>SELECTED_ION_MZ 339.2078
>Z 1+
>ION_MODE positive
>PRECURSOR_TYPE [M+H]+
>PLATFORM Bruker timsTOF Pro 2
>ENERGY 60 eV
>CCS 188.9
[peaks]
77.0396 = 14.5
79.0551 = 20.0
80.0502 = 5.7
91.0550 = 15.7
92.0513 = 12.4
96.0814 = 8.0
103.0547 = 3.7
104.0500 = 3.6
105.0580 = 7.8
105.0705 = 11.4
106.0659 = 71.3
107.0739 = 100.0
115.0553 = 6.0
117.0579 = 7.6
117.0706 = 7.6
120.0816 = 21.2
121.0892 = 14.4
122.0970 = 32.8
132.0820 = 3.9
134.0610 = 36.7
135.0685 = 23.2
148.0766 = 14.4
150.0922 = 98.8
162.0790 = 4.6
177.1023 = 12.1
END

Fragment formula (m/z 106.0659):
C7H8N+
Key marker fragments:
91.0550 = benzyl/tropylium; 77.0396 = phenyl
Formula:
C21H26N2O2
Functional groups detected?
amide, alcohol, benzene ring, pyridine, piperidine
Inferred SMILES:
CC(C)c1ccc(C(=O)N2CCC(c3ccccc3)C(CO)C2)cn1
